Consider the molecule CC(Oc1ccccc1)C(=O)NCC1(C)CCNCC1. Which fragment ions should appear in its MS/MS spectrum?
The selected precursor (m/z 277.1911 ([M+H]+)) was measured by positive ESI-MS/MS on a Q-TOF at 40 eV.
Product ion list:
[121.066, 69] <C8H9O+>|[112.113, 100] <C7H14N+>|[110.097, 23] <C7H12N+>|[98.098, 11] <C6H12N+>|[96.082, 32] <C6H10N+>|[93.071, 20] <C7H9+>|[91.055, 7] <C7H7+>|[77.039, 20] <C6H5+>
Ion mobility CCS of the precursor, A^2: 169.2
